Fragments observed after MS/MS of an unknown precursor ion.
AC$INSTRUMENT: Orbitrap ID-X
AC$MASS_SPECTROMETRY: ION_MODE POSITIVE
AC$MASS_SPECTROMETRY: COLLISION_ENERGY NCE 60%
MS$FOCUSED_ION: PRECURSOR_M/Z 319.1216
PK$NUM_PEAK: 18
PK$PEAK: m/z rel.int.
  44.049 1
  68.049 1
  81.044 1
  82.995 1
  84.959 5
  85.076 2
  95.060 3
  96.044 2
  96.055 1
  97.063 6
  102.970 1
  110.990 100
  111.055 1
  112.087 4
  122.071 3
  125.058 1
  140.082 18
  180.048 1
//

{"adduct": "[M+H]+", "formula": "C15H18N4O2S", "smiles": "CN(C)c1cncc(OC2CCN(C(=O)c3cccs3)C2)n1"}
